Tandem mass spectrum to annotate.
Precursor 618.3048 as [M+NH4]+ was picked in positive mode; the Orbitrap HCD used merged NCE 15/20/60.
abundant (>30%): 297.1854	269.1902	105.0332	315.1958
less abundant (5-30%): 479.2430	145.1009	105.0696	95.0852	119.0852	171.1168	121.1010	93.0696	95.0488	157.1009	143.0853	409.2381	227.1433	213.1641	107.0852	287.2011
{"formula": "C36H40O8", "smiles": "CC(=O)OC12CC(C)C(OC(=O)c3ccccc3)C1C=C(C)C(OC(=O)c1ccccc1)CC(=O)C(C)(C)C=CC(C)C2=O"}
